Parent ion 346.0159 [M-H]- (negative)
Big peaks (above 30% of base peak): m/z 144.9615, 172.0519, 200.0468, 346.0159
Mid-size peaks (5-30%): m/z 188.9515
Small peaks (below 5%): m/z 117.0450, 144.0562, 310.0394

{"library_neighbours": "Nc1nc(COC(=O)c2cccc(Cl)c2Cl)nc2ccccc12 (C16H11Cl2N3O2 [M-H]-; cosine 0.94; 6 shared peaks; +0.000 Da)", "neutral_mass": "347.0228", "formula": "C16H11Cl2N3O2", "fragments": "310.0394 C16H9ClN3O2-; 200.0468 C10H6N3O2-; 188.9515 C7H3Cl2O2-; 172.0519 C9H6N3O-; 144.9615 C6H3Cl2-; 144.0562 C8H6N3-", "groups": "ester, benzene ring, pyrimidine, aryl chloride", "smiles": "Nc1nc(COC(=O)c2c(Cl)cccc2Cl)nc2ccccc12", "instrument": "Bruker timsTOF Pro 2", "collision_energy": "stepped 20/40/60 eV", "ccs": "178.2"}
